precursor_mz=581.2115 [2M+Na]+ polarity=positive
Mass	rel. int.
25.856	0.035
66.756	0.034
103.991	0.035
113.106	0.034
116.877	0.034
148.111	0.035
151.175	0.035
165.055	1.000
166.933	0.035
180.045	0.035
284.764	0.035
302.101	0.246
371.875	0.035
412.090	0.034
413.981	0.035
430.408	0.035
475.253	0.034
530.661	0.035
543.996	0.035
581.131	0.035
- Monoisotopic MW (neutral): 279.1107
- What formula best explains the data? C14H17NO5
- Which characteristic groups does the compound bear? carboxylic acid; amide; methoxy; benzene ring; pyrrolidine
- Best-matching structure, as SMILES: c1cc(C(=O)N2CCCC2C(=O)O)c(OC)cc1OC
- Instrument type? Bruker timsTOF Pro 2
- Which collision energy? 60 eV
- Collision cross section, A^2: 228.8
